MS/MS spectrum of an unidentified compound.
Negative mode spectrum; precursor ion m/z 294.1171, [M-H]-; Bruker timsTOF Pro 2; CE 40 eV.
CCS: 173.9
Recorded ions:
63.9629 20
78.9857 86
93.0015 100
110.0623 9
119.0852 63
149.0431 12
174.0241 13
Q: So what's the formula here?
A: C15H21NO3S
Q: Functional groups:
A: amide, benzene ring
Q: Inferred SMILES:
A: C1CCS(=O)(=O)CC1NC(=O)Cc1cc(C)ccc1C
Q: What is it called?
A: 2-(2,5-dimethylphenyl)-N-(1,1-dioxo-1lambda6-thian-3-yl)acetamide
